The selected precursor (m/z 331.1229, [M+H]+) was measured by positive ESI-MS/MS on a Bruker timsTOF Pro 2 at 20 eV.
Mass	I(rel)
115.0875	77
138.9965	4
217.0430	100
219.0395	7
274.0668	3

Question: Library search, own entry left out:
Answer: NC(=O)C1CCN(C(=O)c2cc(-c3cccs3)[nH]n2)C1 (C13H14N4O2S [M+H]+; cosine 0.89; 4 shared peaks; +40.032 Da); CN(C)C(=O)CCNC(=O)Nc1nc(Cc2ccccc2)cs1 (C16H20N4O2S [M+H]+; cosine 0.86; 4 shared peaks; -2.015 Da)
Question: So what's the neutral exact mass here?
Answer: 330.1150
Question: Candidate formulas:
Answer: C10H17F3N4O5 (+1.6 ppm), C16H18N4O2S (+1.7 ppm), C18H19ClN2O2 (+6.4 ppm), C12H20F2O8 (+9.1 ppm), C14H28Cl2O2S (-9.3 ppm); 68 CHNOPSFCl formulas within 10 ppm
Question: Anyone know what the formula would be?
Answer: C16H18N4O2S
Question: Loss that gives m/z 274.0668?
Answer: C3H7N
Question: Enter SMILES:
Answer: O=C(CNC(=O)Nc1nc(Cc2ccccc2)cs1)NC1CC1
Question: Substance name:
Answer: 2-{[(4-benzyl-1,3-thiazol-2-yl)carbamoyl]amino}-N-cyclopropylacetamide
